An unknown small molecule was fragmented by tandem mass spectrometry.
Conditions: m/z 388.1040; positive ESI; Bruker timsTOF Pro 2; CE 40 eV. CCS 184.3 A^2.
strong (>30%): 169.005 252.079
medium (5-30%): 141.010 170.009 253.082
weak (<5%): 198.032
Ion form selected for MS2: [M+H]+
neutral_monoisotopic_mass: 387.0961
Parent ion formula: C17H18ClF3N3O2+
m/z 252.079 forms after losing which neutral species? C4H3F3N2
Top-ranked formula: C17H17ClF3N3O2
Ring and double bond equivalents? 9
What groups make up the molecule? carboxylic acid, tertiary amine, benzene ring, piperidine, pyrazole, trifluoromethyl, aryl chloride
Tentative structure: O=C(O)c1ccc(CN2CCC(n3ccc(C(F)(F)F)n3)CC2)cc1Cl
